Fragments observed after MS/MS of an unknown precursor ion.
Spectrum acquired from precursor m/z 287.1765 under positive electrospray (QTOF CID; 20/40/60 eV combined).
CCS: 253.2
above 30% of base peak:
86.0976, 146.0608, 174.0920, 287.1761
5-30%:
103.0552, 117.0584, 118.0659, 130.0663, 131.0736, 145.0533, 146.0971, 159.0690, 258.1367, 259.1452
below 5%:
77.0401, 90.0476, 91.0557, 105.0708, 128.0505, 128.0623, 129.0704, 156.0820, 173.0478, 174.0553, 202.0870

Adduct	[M+H]+
Formula	C17H22N2O2
Groups	amide; benzene ring; indole
Smiles	CCOc1cccc2[nH]cc(CC(=O)N3CC(CC)C3)c12
